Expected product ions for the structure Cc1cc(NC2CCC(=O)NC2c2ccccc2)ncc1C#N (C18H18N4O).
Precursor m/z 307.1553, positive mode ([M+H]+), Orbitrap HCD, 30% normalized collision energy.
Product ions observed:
strong (>30%): 174.0914 [C11H12NO+] 290.1289 [C18H16N3O+]
medium (5-30%): 129.0699 [C10H9+] 134.0712 [C7H8N3+] 157.0647 [C11H9O+] 248.1186 [C16H14N3+] 262.1338 [C17H16N3+] 272.1184 [C18H14N3+]
